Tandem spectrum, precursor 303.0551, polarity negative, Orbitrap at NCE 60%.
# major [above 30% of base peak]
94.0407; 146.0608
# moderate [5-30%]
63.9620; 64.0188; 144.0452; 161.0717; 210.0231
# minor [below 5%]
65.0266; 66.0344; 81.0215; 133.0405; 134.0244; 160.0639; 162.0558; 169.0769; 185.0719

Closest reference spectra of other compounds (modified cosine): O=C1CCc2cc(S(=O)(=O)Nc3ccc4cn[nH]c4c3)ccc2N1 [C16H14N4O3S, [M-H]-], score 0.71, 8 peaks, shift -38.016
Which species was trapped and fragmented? [M-H]-
What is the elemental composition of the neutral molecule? C13H12N4O3S
Which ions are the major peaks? 210.0231 C9H8NO3S-, 146.0608 C9H8NO-, 144.0452 C9H6NO-, 94.0407 C4H4N3-, 64.0188 C4H2N-, 63.9620 O2S-
Elucidated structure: O=C1CCc2cc(S(=O)(=O)Nc3cccnn3)ccc2N1
